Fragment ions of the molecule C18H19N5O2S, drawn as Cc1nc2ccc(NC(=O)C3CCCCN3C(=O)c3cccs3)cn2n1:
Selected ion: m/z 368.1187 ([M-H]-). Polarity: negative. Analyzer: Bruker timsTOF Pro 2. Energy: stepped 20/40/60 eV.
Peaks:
over 30%: 241.1090 [C13H13N4O-] 284.1150 [C14H14N5O2-] 368.1183 [C18H18N5O2S-] | 5 to 30%: 82.9954 [C4H3S-] 147.0672 [C7H7N4-] 194.0640 [C10H12NOS-] | up to 5%: 173.0463 [C8H5N4O-] 213.0777 [C11H9N4O-]
CCS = 192.7
